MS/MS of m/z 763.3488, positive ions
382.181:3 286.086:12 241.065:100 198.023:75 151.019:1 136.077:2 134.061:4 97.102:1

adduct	[2M+H]+
formula	C18H27N3O4S
fragments	198.023 C8H8NO3S+, 134.061 C8H8NO+
smiles	CC(=O)Nc1ccc(S(=O)(=O)N(C)CC(=O)NC2CCCCCC2)cc1
instrument	Bruker timsTOF Pro 2
collision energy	60 eV
ccs	275.8
